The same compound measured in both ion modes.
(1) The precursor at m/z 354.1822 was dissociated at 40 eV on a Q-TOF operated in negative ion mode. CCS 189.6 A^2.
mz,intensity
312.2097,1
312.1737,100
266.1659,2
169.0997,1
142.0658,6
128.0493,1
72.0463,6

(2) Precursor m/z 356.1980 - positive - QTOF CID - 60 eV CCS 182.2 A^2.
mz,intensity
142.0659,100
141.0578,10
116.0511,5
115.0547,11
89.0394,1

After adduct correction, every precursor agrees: 355.1895 from 354.1822 as [M-H]-, 355.1907 from 356.1980 as [M+H]+.
formula	C20H25N3O3
fragments	from the [M+H]+ precursor, 142.0659 C10H8N+; 141.0578 C10H7N+
smiles	CC(=O)N(CC(=O)O)C1CCCN(Cc2cccc3cccnc23)CC1
